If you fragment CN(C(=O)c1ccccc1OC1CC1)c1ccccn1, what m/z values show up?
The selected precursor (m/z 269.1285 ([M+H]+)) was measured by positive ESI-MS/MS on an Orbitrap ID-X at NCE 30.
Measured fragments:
- DOMINANT (30-100%): 149.107 133.065 [C9H9O+] 161.060 [C10H9O2+]
- INTERMEDIATE (5-30%): 133.028 [C8H5O2+] 115.054 [C9H7+] 117.070 [C9H9+] 105.070 [C8H9+]
